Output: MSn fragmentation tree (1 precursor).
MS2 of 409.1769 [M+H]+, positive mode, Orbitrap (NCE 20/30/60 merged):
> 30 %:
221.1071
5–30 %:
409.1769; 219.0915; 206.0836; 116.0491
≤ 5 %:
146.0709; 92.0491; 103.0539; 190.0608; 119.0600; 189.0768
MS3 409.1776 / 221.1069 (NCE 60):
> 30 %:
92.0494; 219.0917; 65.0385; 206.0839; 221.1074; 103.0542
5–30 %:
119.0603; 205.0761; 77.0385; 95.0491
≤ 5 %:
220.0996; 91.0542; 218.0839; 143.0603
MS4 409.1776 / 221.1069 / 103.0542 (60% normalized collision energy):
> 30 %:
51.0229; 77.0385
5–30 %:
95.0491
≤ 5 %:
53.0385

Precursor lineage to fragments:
C24H21N6O+, minus C9H8N4O gives C15H13N2+, minus C7H6N2 gives C8H7+
1. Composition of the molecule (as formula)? C24H20N6O
2. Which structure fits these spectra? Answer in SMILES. O=C(NC(Cc1ccccc1)c1nc2ccccc2[nH]1)c1cc(-c2ccccn2)n[nH]1
